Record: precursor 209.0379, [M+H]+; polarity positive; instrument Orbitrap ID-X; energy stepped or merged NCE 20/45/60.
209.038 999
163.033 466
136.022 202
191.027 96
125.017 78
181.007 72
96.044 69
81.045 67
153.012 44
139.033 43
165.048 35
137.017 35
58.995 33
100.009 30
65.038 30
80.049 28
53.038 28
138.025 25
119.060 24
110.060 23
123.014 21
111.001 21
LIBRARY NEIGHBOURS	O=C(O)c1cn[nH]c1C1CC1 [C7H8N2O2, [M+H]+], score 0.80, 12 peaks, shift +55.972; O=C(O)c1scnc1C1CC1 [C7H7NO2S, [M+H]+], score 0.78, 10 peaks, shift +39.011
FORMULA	C9H8N2O2S
SMILES	O=C(O)c1c(C2CC2)nc2sccn12
